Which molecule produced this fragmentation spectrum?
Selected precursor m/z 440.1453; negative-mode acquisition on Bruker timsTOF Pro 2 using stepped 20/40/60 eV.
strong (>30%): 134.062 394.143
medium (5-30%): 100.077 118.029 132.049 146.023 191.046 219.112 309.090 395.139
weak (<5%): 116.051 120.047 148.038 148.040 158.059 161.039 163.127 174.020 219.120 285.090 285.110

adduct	[M+HCOO]-
neutral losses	CH2O2 (formic acid from the adduct) to 394.143
formula	C21H21N3O5
smiles	CCCNC(=O)C1CN(C(=O)Cn2c(=O)oc3ccccc32)c2ccccc2O1
name	4-[2-(2-oxo-2,3-dihydro-1,3-benzoxazol-3-yl)acetyl]-N-propyl-3,4-dihydro-2H-1,4-benzoxazine-2-carboxamide
